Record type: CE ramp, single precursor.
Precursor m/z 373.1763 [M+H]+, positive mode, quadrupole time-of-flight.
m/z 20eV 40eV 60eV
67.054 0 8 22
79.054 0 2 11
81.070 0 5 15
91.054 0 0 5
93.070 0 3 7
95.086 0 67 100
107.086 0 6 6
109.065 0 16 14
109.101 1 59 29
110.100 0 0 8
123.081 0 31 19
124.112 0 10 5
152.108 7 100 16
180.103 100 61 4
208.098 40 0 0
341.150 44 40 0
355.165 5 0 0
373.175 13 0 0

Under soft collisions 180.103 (C10H14NO2+) leads; under hard collisions 95.086 (C7H11+) leads.
Composition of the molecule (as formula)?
C20H24N2O5
Please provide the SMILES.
C(=O)(OC)c1ccc(C)c(NC(=O)CN2C(=O)CC3(CCCCC3)C2=O)c1
